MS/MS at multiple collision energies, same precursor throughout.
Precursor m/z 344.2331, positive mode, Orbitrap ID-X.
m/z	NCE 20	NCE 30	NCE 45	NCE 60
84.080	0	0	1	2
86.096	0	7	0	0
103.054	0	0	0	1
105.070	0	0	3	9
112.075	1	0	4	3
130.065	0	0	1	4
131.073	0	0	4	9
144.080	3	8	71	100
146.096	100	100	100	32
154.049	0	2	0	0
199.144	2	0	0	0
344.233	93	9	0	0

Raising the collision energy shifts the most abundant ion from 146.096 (C10H12N+) to 144.080 (C10H10N+).
ADDUCT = [M+H]+
FRAGMENTS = 146.096 C10H12N+; 144.080 C10H10N+
FORMULA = C20H29N3O2
SMILES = CC(C)C(=O)N1CCC(C(=O)NC2CN(C)Cc3ccccc32)CC1
